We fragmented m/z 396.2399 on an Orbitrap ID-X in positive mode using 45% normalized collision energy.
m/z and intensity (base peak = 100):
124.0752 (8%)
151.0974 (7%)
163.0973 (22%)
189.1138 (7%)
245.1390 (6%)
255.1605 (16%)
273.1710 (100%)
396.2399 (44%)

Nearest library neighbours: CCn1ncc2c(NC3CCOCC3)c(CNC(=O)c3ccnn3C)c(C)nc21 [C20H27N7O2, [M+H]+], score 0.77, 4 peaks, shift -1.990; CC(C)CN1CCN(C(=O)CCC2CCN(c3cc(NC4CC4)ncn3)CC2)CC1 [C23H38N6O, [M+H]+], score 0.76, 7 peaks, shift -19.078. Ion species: [M+H]+. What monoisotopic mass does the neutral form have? 395.2321. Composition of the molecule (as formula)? C22H29N5O2. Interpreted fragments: 273.1710 C15H21N4O+, 255.1605 C15H19N4+, 245.1390 C13H17N4O+, 189.1138 C10H13N4+, 163.0973 C8H11N4+, 151.0974 C7H11N4+, 124.0752 C7H10NO+. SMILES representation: COc1cccc(NC(=O)CCC2CCN(c3cc(NC4CC4)ncn3)CC2)c1.
